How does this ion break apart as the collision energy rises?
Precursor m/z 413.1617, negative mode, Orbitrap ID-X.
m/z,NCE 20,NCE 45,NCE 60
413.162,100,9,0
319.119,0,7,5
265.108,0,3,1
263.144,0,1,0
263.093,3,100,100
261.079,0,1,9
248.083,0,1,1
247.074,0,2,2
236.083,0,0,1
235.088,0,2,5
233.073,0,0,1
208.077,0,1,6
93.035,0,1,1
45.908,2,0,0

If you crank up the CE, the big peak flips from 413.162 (C24H21N4O3-) to 263.093 (C15H11N4O-).
1. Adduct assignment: [M-H]-
2. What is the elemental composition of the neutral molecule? C24H22N4O3
3. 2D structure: CC(Oc1ccccc1)C(=O)N1CCc2c(nc3cc(-c4ccccc4)[nH]n3c2=O)C1
